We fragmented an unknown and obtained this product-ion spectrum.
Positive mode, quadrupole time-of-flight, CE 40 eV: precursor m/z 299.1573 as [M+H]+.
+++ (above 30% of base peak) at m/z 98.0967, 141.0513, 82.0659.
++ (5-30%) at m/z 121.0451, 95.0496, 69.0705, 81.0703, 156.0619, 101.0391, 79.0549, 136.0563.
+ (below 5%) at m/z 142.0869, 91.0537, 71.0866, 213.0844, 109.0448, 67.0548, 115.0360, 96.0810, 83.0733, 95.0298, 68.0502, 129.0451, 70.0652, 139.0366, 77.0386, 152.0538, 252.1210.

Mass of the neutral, [M+H]+ basis: 299.1573 - 1.0073 = 298.1500 Da
The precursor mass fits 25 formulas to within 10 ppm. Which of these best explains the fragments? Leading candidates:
C10H18N8O3 -0.5 ppm, 90%
C15H20F2N2O2 +2.5 ppm, 100%
C11H27N2O3PS +6.8 ppm, 84%
C14H22N2O5 -9.6 ppm, 85%
C10H18N8O3 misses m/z 109.0448; C15H20F2N2O2 gets it as C7H6F+.
Scoring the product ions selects C15H20F2N2O2 (mass error +2.5 ppm, RDBE 6).
Assign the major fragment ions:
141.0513 C8H7F2+, loss of C7H14N2O2
121.0451 C8H6F+, loss of C7H15FN2O2
98.0967 C6H12N+, loss of C9H9F2NO2
95.0496 C6H7O+, loss of C9H14F2N2O
82.0659 C5H8N+, loss of C10H13F2NO2
81.0703 C6H9+, loss of C9H12F2N2O2
69.0705 C5H9+, loss of C10H12F2N2O2
Result: N-[2-(3,4-difluorophenyl)ethyl]-4-hydroxy-4-methylpiperidine-1-carboxamide | C15H20F2N2O2 | CC1(O)CCN(C(=O)NCCc2ccc(F)c(F)c2)CC1
